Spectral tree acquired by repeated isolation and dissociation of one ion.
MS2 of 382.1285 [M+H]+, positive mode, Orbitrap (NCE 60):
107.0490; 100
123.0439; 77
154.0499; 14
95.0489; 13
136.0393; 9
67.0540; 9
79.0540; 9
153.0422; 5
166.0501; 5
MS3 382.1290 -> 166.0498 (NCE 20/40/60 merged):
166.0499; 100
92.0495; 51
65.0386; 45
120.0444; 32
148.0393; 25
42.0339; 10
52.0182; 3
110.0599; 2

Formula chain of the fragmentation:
C21H20NO6+ -(C13H12O3)-> C8H8NO3+
Question: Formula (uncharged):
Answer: C21H19NO6
Question: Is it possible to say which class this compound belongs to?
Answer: Benzene and substituted derivatives / Phenylmethylamines
Question: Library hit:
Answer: Lavendustin A
Question: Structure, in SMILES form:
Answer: c1cc(O)c(CN(Cc2ccccc2O)c2ccc(O)c(C(=O)O)c2)cc1O
